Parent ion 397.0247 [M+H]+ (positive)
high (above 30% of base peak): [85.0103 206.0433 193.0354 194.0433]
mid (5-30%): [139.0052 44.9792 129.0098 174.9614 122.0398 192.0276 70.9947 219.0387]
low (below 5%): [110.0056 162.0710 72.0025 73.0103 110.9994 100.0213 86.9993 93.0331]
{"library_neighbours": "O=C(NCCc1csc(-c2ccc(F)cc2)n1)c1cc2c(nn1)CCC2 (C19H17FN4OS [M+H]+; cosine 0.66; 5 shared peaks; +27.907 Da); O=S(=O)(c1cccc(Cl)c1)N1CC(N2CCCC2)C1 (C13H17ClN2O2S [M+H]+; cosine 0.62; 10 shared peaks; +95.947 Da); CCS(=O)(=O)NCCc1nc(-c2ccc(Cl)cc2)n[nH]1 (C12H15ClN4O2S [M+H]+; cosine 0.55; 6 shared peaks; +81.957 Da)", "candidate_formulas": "C17H14ClFN2O2S2 (+1.3 ppm), C12H7Cl2FN10O (+2.2 ppm), C22H8ClF3O2 (+2.4 ppm), C9H12F4N4O5S2 (-2.8 ppm); 119 CHNOPSFCl formulas within 5 ppm", "formula": "C17H14ClFN2O2S2", "precursor_ion": "C17H15ClFN2O2S2+", "smiles": "c1cc(-c2nc(CCNS(=O)(=O)c3cccc(Cl)c3)cs2)ccc1F", "instrument": "Orbitrap ID-X", "collision_energy": "NCE 60%"}
